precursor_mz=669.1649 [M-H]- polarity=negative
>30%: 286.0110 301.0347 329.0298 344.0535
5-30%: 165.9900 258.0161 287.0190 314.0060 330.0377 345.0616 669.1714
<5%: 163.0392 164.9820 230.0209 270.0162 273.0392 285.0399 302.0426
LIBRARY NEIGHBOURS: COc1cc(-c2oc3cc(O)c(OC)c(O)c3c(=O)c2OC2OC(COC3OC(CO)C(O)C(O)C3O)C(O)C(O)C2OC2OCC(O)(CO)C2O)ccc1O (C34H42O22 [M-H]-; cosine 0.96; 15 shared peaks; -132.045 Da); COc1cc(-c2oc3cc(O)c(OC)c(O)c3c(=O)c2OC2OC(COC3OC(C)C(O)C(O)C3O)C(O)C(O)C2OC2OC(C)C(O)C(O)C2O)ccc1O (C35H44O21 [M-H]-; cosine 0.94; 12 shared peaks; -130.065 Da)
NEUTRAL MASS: 670.1745
FORMULA: C29H34O18
FRAGMENTS: 345.0616 C17H13O8-, 344.0535 C17H12O8-, 330.0377 C16H10O8-, 329.0298 C16H9O8-, 301.0347 C15H9O7-, 287.0190 C14H7O7-, 286.0110 C14H6O7-, 258.0161 C13H6O6-
CLASS: Phenylpropanoids and polyketides > Flavonoids
NP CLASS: Shikimates and Phenylpropanoids > Flavonoids
NAME: Limocitrin 3-O-sophoroside
SMILES: COc1cc(-c2oc3c(OC)c(O)cc(O)c3c(=O)c2OC2OC(CO)C(O)C(O)C2OC2OC(CO)C(O)C(O)C2O)ccc1O
REPORTED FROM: Paeonia tenuifolia
INSTRUMENT: Orbitrap ID-X
COLLISION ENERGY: NCE 20/45/60 merged
